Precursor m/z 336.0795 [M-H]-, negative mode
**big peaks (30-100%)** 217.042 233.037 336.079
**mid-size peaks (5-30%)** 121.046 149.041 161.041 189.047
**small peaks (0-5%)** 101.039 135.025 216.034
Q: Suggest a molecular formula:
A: C18H12FN3O3
Q: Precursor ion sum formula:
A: C18H11FN3O3-
Q: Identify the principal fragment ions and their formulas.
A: 161.041 C10H6FO-; 149.041 C9H6FO-; 121.046 C8H6F-; 101.039 C8H5-
Q: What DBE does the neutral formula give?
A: 14
Q: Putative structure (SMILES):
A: Cc1c(C(=O)Nc2nonc2-c2ccccc2)oc2ccc(F)cc12
Q: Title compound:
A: 5-fluoro-3-methyl-N-(4-phenyl-1,2,5-oxadiazol-3-yl)-1-benzofuran-2-carboxamide
Q: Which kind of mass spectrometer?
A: Bruker timsTOF Pro 2
Q: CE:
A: stepped 20/40/60 eV
Q: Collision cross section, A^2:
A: 177.6
